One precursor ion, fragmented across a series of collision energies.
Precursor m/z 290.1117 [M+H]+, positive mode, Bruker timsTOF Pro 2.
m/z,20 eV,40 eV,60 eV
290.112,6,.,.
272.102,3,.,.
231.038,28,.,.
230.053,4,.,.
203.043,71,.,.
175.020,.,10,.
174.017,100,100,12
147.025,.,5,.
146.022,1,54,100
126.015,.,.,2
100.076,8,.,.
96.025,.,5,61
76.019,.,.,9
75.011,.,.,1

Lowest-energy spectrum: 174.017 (C7H3F3NO+) on top. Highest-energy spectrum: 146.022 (C6H3F3N+) on top.
Question: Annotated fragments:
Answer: 231.038 C9H6F3N2O2+; 203.043 C8H6F3N2O+; 174.017 C7H3F3NO+; 146.022 C6H3F3N+
Question: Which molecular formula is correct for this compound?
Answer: C12H14F3N3O2
Question: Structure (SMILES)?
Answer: CC(C)NC(=O)CNC(=O)c1cccnc1C(F)(F)F
